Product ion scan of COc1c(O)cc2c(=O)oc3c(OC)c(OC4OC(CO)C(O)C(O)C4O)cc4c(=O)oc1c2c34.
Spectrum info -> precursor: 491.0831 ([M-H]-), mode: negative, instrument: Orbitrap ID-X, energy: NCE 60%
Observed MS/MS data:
312.9971	84	C15H5O8-
297.9738	100
285.0024	32	C14H5O7-
269.9792	24
254.9918	3
